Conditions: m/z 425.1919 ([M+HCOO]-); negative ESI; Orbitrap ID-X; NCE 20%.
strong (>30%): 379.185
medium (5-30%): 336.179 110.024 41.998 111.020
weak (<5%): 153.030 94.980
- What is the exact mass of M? 380.1947
- Give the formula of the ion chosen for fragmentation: C20H29N2O8-
- Fragment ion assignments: 379.185 C19H27N2O6-, 110.024 C5H4NO2-, 41.998 CNO-
- Give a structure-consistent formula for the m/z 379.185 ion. C19H27N2O6-
- Neutral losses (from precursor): CH2O2 (formic acid from the adduct) to 379.185
- Indicative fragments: 41.998 = cyanate
- Give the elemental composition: C19H28N2O6
- What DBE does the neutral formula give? 7
- Class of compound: Nucleosides, nucleotides, and analogues > Pyrimidine nucleosides
- Notes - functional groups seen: alcohol, pyrimidine, prenyl
- Propose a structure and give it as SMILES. CC(C)=CCCC(C)=CCOCC1OC(n2ccc(=O)[nH]c2=O)C(O)C1O
- Identity: Simamycin
